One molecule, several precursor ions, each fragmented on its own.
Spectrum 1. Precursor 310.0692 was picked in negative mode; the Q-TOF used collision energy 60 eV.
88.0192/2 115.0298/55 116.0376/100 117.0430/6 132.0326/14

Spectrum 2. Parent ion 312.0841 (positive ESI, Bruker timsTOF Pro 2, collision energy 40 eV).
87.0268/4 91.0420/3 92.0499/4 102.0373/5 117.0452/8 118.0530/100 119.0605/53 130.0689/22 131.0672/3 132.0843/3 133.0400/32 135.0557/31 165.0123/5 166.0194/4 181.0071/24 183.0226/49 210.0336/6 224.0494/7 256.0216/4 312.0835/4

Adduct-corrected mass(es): 311.0765 from 310.0692 as [M-H]-; 311.0768 from 312.0841 as [M+H]+.
{"formula": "C13H17N3O2S2", "fragments": "from the [M-H]- precursor, 116.0376 C7H4N2-; 115.0298 C7H3N2-", "smiles": "CC1SCCN(S(=O)(=O)c2c[nH]c3ncccc23)C1C"}
